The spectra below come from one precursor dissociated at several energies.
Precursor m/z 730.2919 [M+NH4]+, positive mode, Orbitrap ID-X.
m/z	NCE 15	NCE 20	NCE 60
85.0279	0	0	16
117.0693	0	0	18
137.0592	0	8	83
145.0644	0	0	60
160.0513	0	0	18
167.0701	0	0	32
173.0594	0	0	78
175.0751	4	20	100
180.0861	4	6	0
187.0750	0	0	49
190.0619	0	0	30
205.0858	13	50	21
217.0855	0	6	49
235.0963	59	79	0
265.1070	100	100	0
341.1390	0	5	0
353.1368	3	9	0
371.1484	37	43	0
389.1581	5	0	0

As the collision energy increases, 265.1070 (C14H17O5+) gives way to 175.0751 (C11H11O2+) as the dominant ion.
{"fragments": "371.1484 C21H23O6+; 265.1070 C14H17O5+; 235.0963 C13H15O4+; 217.0855 C13H13O3+; 205.0858 C12H13O3+; 190.0619 C11H10O3+; 187.0750 C12H11O2+; 175.0751 C11H11O2+", "formula": "C33H44O17", "np_class": "Shikimates and Phenylpropanoids; Lignans", "name": "(+)-Medioresinol Di-O-", "smiles": "COc1cc(C2OCC3C(c4cc(OC)c(OC5OC(CO)C(O)C(O)C5O)c(OC)c4)OCC23)ccc1OC1OC(CO)C(O)C(O)C1O", "main_family": "Araliaceae"}
